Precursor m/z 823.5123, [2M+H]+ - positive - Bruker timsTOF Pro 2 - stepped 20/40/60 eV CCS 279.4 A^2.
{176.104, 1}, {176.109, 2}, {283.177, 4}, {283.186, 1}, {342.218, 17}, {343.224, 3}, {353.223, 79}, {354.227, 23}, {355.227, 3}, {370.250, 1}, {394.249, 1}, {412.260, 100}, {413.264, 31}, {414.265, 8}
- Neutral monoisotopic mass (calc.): 411.2522
- Formula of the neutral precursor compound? C24H33N3O3
- Major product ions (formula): 412.260 C24H34N3O3+; 353.223 C22H29N2O2+; 342.218 C20H28N3O2+
- Inferred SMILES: CC(=O)NC12CC3CC(C1)CC(C(=O)NCc1cccc(NC(=O)C(C)C)c1)(C3)C2
